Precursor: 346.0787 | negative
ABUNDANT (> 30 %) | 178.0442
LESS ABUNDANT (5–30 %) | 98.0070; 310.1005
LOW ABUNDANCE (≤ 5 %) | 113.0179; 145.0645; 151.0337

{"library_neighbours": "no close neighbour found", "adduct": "[M+Cl]-", "candidate_formulas": "C17H17N3OS (+0.2 ppm), C6H17ClF3N7O2 (+2.8 ppm), C11H20Cl2FN5 (+4.2 ppm); 16 CHNOPSFCl formulas within 5 ppm", "formula": "C17H17N3OS", "name": "N-[2-METHYL-5-(1H-PYRAZOL-5-YL)THIOPHEN-3-YL]-3-PHENYLPROPANAMIDE", "smiles": "Cc1sc(-c2ccn[nH]2)cc1NC(=O)CCc1ccccc1", "instrument": "Orbitrap ID-X, MSn scans merged into one pseudo-MS2", "collision_energy": "NCE 15/20/40/60 merged"}
